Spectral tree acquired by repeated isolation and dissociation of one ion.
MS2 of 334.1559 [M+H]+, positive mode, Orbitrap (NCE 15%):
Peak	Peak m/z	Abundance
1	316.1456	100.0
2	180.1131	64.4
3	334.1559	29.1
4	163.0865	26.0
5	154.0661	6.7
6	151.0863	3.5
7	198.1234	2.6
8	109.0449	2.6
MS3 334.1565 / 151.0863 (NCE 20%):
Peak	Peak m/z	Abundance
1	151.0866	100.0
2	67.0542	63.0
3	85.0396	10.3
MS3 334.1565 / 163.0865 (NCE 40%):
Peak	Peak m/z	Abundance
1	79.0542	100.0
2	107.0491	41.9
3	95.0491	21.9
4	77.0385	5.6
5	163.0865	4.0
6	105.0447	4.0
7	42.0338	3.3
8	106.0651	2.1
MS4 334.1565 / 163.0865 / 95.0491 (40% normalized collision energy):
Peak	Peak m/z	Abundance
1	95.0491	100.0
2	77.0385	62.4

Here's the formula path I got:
C17H21FN3O3+, minus C9H10FNO2 gives C8H11N2O+
C17H21FN3O3+, minus C8H10FNO2 gives C9H11N2O+, minus C3H4N2 gives C6H7O+
{"formula": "C17H20FN3O3", "smiles": "Cc1noc(C2CC(O)C(CNC(=O)Cc3ccc(F)cc3)C2)n1"}
